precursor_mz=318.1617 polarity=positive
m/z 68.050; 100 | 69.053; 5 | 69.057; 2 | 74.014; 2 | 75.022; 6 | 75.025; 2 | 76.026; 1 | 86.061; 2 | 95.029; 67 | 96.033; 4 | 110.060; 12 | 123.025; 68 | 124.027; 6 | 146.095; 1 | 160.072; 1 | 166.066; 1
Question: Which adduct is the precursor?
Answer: [M+H]+
Question: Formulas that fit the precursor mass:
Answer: C8H22F2N7O2P (+1.1 ppm), C17H20FN3O2 (+1.5 ppm), C10H25F2N5S2 (+7.8 ppm), C13H16FN9 (+9.9 ppm); 30 CHNOPSFCl formulas within 10 ppm
Question: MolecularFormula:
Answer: C17H20FN3O2
Question: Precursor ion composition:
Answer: C17H21FN3O2+
Question: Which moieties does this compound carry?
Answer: amide, tertiary amine, benzene ring, piperazine, aryl fluoride
Question: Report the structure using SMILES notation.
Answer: Cc1noc(C)c1CN1CCN(C(=O)c2cccc(F)c2)CC1
Question: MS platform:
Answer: Bruker timsTOF Pro 2
Question: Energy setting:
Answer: 60 eV
Question: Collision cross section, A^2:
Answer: 180.4
